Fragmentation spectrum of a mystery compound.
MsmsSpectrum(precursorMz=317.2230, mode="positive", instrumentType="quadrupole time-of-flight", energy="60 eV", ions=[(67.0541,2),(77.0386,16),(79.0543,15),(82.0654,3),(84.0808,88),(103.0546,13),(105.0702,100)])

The [M+H]+ assignment implies a neutral mass of 317.2230 - 1.0073 = 316.2157 Da.
10 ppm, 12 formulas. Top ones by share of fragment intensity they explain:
C12H28N8S -0.1 ppm, 94%
C19H28N2O2 +2.0 ppm, 100%
C12H25FN8O +6.9 ppm, 94%
C14H26F2N6 -9.4 ppm, 94%
C17H27F3N2 +9.8 ppm, 94%
Fragment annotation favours C19H28N2O2, with a +2.0 ppm error and RDBE of 7.
Candidate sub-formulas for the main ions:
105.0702 C8H9+, loss of C11H20N2O2
103.0546 C8H7+, loss of C11H22N2O2
84.0808 C5H10N+, loss of C14H19NO2; tetrahydropyridinium (piperidine type)
79.0543 C6H7+, loss of C13H22N2O2
77.0386 C6H5+, loss of C13H24N2O2; phenyl
Substructure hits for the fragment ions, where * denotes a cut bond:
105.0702 *C(C)c1ccccc1
103.0546 *C(C)c1ccccc1
84.0808 *C1CCCN(*)C1
79.0543 *c1ccccc1
On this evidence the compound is 1-{3-[(oxan-4-yl)amino]piperidin-1-yl}-2-phenylpropan-1-one (C19H28N2O2), SMILES CC(C(=O)N1CCCC(NC2CCOCC2)C1)c1ccccc1.
